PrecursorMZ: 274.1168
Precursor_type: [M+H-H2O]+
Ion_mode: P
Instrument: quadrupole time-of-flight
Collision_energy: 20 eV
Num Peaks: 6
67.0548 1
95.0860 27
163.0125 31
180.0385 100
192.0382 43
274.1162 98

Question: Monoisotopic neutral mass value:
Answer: 291.1195
Question: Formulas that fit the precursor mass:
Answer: C12H16F3N3O2 (+2.2 ppm), C10H13N9O2 (+3.0 ppm), C11H21ClF3NO2 (-4.1 ppm), C14H23ClFNS (-7.9 ppm), C9H20F3N3O2S (-9.4 ppm); 21 CHNOPSFCl formulas within 10 ppm
Question: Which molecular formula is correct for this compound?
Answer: C12H16F3N3O2
Question: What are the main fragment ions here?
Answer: 192.0382 C6H5F3N3O+; 180.0385 C5H5F3N3O+; 163.0125 C5H2F3N2O+
Question: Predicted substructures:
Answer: amide; alcohol; imidazole; trifluoromethyl
Question: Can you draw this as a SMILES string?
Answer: O=C(NCC1CCCCC1O)c1nc[nH]c1C(F)(F)F
